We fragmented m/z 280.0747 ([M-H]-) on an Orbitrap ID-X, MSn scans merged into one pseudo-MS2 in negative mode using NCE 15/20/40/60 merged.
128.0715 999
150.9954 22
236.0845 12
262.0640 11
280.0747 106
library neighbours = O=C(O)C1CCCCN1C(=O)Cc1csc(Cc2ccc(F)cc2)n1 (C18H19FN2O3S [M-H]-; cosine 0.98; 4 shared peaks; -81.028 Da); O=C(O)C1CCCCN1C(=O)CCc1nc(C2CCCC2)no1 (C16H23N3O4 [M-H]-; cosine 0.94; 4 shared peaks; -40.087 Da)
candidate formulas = C14H16ClNO3 (+0.4 ppm), C10H17FNO5P (-3.1 ppm), C11H17ClFNO4 (-3.7 ppm), C8H17ClN5O2P (+4.0 ppm); 16 CHNOPSFCl formulas within 5 ppm
formula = C14H16ClNO3
groups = carboxylic acid, amide, benzene ring, aryl chloride
smiles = O=C(O)CN(CC1CC1)C(=O)Cc1ccc(Cl)cc1
